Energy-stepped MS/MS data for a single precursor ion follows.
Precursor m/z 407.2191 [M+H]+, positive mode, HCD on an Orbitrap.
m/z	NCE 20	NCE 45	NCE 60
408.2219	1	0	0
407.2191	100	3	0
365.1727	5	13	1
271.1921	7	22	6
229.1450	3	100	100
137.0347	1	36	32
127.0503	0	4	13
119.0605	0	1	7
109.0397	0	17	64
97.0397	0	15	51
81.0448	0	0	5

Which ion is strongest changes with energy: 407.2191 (C22H27N6O2+) at the low end, 229.1450 (C13H17N4+) at the high end.
{"fragments": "365.1727 C19H21N6O2+; 271.1921 C16H23N4+; 229.1450 C13H17N4+; 137.0347 C6H5N2O2+; 109.0397 C5H5N2O+; 97.0397 C4H5N2O+", "formula": "C22H26N6O2", "smiles": "CC(C)n1c(N2CC3CN(C(=O)Cn4ncccc4=O)CC3C2)nc2ccccc21"}
